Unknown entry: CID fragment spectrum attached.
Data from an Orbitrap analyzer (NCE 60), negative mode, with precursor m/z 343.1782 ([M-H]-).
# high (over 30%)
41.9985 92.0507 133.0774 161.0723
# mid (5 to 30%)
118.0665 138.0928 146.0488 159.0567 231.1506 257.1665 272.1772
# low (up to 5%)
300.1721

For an [M-H]- ion, the uncharged species has mass 343.1782 + 1.0073 = 344.1855 Da.
Candidates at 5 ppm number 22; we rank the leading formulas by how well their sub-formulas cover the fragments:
C18H24N4O3 +1.8 ppm, 100%
C12H25N8O2P +4.8 ppm, 95%
C15H25FN4O4 -1.5 ppm, 87%
C16H29N2O4P -3.0 ppm, 87%
Result: C18H24N4O3 explains the most MS/MS signal at +1.8 ppm, RDBE 9.
Fragment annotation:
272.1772 C16H22N3O-, loss of C2HNO2
257.1665 C16H21N2O-, loss of C2H2N2O2
231.1506 C14H19N2O-, loss of C4H4N2O2
161.0723 C9H9N2O-, loss of C9H14N2O2
138.0928 C8H12NO-, loss of C10H11N3O2
133.0774 C8H9N2-, loss of C10H14N2O3
118.0665 C8H8N-, loss of C10H15N3O3
92.0507 C6H6N-, loss of C12H17N3O3
41.9985 CNO-, loss of C17H23N3O2; cyanate
Fragment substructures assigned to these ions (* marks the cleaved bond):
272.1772 *NC(*)(C)c1cccc(NC(=O)CCC2CCNCC2)c1
257.1665 *C(*)(C)c1cccc(NC(=O)CCC2CCNCC2)c1
231.1506 *c1cccc(NC(=O)CCC2CCNCC2)c1
138.0928 *C(=O)CCC1CCNCC1
Pretty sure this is CC1(c2cccc(NC(=O)CCC3CCNCC3)c2)NC(=O)NC1=O - formula checks out as C18H24N4O3.
